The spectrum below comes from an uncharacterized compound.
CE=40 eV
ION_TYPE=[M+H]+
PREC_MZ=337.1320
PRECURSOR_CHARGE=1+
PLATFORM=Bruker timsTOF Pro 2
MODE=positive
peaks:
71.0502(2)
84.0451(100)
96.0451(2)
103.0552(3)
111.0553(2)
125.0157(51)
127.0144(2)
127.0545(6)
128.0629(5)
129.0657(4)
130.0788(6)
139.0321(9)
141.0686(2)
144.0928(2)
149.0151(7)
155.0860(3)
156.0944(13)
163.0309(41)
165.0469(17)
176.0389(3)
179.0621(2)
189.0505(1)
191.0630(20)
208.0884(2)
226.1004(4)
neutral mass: 336.1241
precursor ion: C17H22ClN2O3+
fragments: 191.0630 C12H12Cl+, 165.0469 C10H10Cl+, 163.0309 C10H8Cl+, 156.0944 C12H12+, 149.0151 C9H6Cl+, 139.0321 C8H8Cl+, 125.0157 C7H6Cl+, 84.0451 C4H6NO+
diagnostic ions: 125.0157 = chlorobenzyl
formula: C17H21ClN2O3
rdbe: 8
groups: amide, lactam, benzene ring, aryl chloride
smiles: O=C1CCC(C(=O)NCC2(c3cccc(Cl)c3)CCOCC2)N1
